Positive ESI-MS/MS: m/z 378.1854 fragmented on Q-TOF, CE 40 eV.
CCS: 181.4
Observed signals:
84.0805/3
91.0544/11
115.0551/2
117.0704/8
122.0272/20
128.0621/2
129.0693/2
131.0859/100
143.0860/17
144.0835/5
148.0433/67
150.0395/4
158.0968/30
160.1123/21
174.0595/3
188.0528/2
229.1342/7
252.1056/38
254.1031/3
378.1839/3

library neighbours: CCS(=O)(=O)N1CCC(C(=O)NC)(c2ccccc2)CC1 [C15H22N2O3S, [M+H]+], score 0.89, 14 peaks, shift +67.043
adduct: [M+H]+
neutral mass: 377.1773
formula: C19H27N3O3S
smiles: CCS(=O)(=O)N1CCC(c2ccccc2)(c2nc(C(C)(C)C)no2)CC1
